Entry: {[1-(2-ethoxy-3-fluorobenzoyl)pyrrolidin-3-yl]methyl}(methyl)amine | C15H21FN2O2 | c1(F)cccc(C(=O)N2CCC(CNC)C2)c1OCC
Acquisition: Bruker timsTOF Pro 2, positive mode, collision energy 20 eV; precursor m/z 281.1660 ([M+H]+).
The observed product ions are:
139.0200 (9, C7H4FO2+), 139.0564 (21, C8H8FO+), 149.0408 (2, C9H6FO+), 167.0516 (90, C9H8FO2+), 281.1669 (100, C15H22FN2O2+)
CCS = 160.2
